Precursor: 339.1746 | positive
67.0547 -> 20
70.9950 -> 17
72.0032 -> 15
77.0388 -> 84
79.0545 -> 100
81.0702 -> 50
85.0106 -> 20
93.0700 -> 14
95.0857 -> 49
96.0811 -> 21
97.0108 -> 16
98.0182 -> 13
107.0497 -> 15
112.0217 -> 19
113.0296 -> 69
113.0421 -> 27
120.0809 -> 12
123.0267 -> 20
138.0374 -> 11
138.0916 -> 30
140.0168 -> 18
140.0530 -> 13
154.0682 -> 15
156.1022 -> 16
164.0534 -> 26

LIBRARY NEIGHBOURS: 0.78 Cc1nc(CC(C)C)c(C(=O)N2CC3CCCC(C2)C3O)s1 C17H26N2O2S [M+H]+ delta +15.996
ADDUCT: [M+H]+
CANDIDATE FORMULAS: C12H21F3N6O2 (-1.4 ppm), C17H26N2O3S (+2.7 ppm), C13H25F2N4O2P (-2.9 ppm), C15H28F2N2S2 (+3.3 ppm), C14H28Cl2N4O (+9.8 ppm); 43 CHNOPSFCl formulas within 10 ppm
FORMULA: C17H26N2O3S
GROUPS: carboxylic acid, amide, piperidine, thiazole
SMILES: Cc1nc(CC(C)C)c(C(=O)N2CCC(CCC(=O)O)CC2)s1
INSTRUMENT: Bruker timsTOF Pro 2
COLLISION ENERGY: 60 eV
CCS: 187.6
